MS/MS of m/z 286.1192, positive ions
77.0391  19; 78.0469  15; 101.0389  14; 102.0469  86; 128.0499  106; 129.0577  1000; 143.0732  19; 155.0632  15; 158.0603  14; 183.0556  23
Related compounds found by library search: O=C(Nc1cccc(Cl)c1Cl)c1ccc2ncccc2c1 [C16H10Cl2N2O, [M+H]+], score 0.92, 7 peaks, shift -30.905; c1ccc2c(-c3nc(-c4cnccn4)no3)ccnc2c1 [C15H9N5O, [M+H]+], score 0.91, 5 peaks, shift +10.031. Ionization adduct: [M+H]+. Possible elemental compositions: C8H15N9OS (-0.4 ppm), C15H15N3O3 (+2.0 ppm), C8H12FN9O2 (+7.5 ppm), C11H21ClFNO4 (-8.4 ppm); 29 CHNOPSFCl formulas within 10 ppm. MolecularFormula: C15H15N3O3. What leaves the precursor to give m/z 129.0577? C6H9N2O3. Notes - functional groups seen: amide, benzene ring, pyridine, morpholine. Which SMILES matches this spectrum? c1c(C(=O)N2CCOCC2C(N)=O)ccc2ncccc12. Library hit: 4-(quinoline-6-carbonyl)morpholine-3-carboxamide. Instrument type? Bruker timsTOF Pro 2. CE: 60 eV. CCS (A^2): 168.1.
